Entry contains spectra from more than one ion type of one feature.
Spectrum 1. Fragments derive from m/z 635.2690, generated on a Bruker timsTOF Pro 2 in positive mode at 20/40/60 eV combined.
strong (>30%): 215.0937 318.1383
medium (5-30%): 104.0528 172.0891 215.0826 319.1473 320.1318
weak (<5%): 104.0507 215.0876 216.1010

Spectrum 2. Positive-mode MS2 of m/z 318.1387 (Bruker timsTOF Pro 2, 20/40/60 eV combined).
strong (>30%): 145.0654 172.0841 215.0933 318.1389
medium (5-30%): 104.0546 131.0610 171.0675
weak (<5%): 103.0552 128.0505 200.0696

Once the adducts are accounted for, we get 317.1309 from 635.2690 as [2M+H]+, 317.1314 from 318.1387 as [M+H]+.
FORMULA: C15H19N5OS
FRAGMENTS: from the [2M+H]+ precursor, 318.1383 C15H20N5OS+; 215.0937 C11H11N4O+; 104.0528 C4H10NS+
SMILES: CC(NC(=O)N1CCSCC1)c1ccc(-n2cncn2)cc1
NAME: N-{1-[4-(1H-1,2,4-triazol-1-yl)phenyl]ethyl}thiomorpholine-4-carboxamide
